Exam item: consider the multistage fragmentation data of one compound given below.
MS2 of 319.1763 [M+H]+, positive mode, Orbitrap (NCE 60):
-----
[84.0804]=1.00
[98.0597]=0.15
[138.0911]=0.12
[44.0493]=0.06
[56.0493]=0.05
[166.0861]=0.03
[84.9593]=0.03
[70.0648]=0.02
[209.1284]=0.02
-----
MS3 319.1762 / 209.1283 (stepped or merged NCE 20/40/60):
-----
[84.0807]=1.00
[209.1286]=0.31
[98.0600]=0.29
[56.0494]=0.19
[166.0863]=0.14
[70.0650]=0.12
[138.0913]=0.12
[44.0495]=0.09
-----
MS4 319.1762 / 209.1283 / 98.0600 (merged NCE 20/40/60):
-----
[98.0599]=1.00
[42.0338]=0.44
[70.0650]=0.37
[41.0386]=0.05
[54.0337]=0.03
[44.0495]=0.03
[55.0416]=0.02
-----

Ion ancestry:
C16H23N4O3+, minus C5H6N2O gives C11H17N2O2+, minus C6H9NO gives C5H8NO+
Formula	C16H22N4O3
Smiles	O=C(C1CC(=O)N(C)C1)N1CCCC(Oc2ccc(C)nn2)C1
